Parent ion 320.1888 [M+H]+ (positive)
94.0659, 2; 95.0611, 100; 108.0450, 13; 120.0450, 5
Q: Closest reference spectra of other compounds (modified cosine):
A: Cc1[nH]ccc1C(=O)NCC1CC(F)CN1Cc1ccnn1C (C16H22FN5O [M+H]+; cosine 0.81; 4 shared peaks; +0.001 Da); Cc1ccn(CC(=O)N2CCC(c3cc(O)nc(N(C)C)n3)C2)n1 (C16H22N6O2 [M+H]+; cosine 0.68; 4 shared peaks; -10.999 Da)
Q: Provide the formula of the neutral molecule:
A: C16H22FN5O
Q: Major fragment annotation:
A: 120.0450 C7H6NO+; 108.0450 C6H6NO+
Q: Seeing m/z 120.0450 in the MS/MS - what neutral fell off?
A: C9H17FN4
Q: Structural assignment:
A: Cc1[nH]ccc1C(=O)NCC1CC(F)CN1Cc1cnn(C)c1
Q: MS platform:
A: Bruker timsTOF Pro 2
Q: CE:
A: 60 eV
Q: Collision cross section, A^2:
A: 175.2
